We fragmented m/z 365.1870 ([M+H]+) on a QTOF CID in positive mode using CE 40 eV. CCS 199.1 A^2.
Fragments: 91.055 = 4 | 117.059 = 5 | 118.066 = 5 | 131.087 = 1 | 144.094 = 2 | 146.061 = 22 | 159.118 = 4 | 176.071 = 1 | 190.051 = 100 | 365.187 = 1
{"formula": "C22H24N2O3", "smiles": "Cc1cc(C)cc(C2CCN(C(=O)c3ccc(N4CCOC4=O)cc3)C2)c1"}
